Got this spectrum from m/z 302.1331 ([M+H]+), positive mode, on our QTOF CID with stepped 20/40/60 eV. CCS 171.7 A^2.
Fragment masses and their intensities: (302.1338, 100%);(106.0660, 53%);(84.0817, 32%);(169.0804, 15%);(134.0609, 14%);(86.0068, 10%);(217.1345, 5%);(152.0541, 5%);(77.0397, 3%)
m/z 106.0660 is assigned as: C7H8N+
Mass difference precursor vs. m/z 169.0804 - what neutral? C8H7NO
Formula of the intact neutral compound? C16H19N3OS
Annotation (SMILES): O=C(CCc1ccncc1)N1CCCCC1c1nccs1
